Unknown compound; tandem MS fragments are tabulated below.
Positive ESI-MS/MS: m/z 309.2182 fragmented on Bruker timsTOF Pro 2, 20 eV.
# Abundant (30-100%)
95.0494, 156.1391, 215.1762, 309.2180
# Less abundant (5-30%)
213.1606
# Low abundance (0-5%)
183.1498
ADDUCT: [M+H]+
PRECURSOR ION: C17H29N2O3+
FRAGMENTS: 215.1762 C11H23N2O2+, 213.1606 C11H21N2O2+, 156.1391 C9H18NO+, 95.0494 C6H7O+
FORMULA: C17H28N2O3
RDBE: 5
SMILES: CCCC1(CO)CCN(CC(=O)N(C)Cc2ccc(C)o2)C1
